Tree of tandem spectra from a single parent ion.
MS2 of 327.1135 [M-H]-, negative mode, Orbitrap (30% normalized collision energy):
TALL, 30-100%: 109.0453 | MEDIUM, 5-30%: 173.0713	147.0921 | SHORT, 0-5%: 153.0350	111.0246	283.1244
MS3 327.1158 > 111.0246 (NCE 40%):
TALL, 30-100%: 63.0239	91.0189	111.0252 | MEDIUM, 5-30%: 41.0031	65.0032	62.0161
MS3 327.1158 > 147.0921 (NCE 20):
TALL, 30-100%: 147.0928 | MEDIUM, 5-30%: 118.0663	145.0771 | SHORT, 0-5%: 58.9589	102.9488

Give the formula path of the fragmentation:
C18H16FN2O3- -(C9H13FN2O3)-> C9H3-
C18H16FN2O3- -(C9H5FO3)-> C9H11N2-
Q: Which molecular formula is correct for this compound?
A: C18H17FN2O3
Q: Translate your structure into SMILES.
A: O=C(Cc1ccc(F)cc1)NCc1ccc(C(=O)O)c(C2CC2)n1
